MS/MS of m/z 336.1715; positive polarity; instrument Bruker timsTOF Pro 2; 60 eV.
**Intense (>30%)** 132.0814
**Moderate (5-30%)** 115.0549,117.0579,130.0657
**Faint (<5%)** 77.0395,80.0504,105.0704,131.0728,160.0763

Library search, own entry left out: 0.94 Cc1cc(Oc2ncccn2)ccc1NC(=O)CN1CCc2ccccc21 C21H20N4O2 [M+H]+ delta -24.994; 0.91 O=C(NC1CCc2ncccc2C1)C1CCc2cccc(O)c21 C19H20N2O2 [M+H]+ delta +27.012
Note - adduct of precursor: [M+H]+
Best-fit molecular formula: C20H21N3O2
Which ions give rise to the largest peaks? 132.0814 C9H10N+, 117.0579 C8H7N+, 115.0549 C9H7+
Assigned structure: O=C1CCc2ccccc2N1CC(=O)N1CCCC1c1cccnc1
